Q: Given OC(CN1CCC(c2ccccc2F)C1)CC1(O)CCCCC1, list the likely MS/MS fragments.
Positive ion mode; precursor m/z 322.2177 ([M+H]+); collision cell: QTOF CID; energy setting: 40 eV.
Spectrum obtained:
79.0556, 7 / 93.0709, 12 / 95.0865, 13 [C7H11+] / 109.0458, 12 [C7H6F+] / 121.1019, 8 / 149.0771, 35 [C10H10F+] / 164.0880, 25 [C10H11FN+] / 166.1034, 7 [C10H13FN+] / 178.1037, 63 [C11H13FN+] / 190.1037, 6 [C12H13FN+] / 191.1106, 5 [C12H14FN+] / 192.1190, 11 [C12H15FN+] / 204.1193, 38 [C13H15FN+] / 208.1139, 100 [C12H15FNO+] / 286.1975, 94 [C19H25FN+] / 304.2085, 18 [C19H27FNO+]
Collision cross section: 182.7
